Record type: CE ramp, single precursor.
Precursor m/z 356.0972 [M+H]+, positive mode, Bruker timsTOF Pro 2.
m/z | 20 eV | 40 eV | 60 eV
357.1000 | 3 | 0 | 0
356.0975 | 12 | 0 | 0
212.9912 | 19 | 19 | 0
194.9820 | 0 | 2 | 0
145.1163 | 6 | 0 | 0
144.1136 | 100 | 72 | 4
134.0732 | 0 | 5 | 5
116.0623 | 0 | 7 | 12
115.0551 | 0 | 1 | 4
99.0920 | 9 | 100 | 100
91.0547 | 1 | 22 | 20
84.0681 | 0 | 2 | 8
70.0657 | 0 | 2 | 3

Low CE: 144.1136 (C6H14N3O+) most intense. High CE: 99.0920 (C5H11N2+) most intense.
Determine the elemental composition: C15H22BrN3O2. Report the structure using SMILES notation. CC(CO)(c1ccc(Br)cc1)N1CCN(CC(N)=O)CC1. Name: 2-{4-[2-(4-bromophenyl)-1-hydroxypropan-2-yl]piperazin-1-yl}acetamide.
